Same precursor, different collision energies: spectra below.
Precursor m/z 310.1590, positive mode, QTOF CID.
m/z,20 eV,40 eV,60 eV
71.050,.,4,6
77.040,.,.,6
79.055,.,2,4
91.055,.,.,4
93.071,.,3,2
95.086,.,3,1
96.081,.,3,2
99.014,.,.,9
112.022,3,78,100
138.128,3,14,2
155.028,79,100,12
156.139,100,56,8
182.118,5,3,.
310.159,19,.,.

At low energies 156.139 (C9H18NO+) dominates the spectrum; 112.022 (C5H6NS+) does so at high energies.
Which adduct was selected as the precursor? [M+H]+. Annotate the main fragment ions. 156.139 C9H18NO+; 155.028 C6H7N2OS+; 138.128 C9H16N+; 112.022 C5H6NS+. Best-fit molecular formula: C15H23N3O2S. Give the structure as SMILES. N(CCc1nccs1)C(=O)N1CCC(C2CCCO2)CC1.
